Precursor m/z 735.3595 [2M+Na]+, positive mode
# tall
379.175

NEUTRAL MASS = 356.1848
FORMULA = C19H24N4O3
PRECURSOR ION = C38H48N8NaO6+
FRAGMENTS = 379.175 C19H24N4NaO3+
INSTRUMENT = Bruker timsTOF Pro 2
COLLISION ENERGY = 60 eV
CCS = 262.7
